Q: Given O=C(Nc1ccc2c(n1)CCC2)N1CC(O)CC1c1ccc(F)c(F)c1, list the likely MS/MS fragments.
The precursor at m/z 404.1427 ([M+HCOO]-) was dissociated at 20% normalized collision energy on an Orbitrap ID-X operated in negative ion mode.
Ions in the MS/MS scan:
41.9981 (rel. 8) = CNO-
44.9977 (rel. 51)
198.0731 (rel. 6) = C10H10F2NO-
358.1373 (rel. 100) = C19H18F2N3O2-
